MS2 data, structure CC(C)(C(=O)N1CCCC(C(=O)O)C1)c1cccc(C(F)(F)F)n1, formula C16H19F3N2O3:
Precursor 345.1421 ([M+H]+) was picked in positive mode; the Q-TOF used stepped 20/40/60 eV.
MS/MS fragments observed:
#,peak_mz,Intensity
1,117.058,3
2,118.065,6
3,148.056,3
4,153.039,3
5,167.055,3
6,168.063,34
7,188.069,100
8,216.064,3
9,345.144,16
